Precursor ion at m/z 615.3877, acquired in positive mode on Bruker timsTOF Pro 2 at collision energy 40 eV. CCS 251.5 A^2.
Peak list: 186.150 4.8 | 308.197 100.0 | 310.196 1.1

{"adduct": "[2M+H]+", "neutral_mass": "307.1896", "precursor_ion": "C32H51N6O6+", "fragments": "308.197 C16H26N3O3+; 186.150 C10H20NO2+", "formula": "C16H25N3O3", "rdbe": "6", "groups": "amide; alcohol; piperidine; pyrazole", "smiles": "CCOC1CC(O)C12CCN(C(=O)Cc1cc(C)[nH]n1)CC2"}
